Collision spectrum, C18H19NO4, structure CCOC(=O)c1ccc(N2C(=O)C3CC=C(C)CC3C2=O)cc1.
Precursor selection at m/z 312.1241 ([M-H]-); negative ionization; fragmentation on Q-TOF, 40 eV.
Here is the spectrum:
masses = [135.0326,164.0719,91.0431,136.0399,147.0442,92.0512,254.0831,282.1127]
heights = [100,80,48,23,22,13,4,2]
CCS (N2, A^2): 180.8
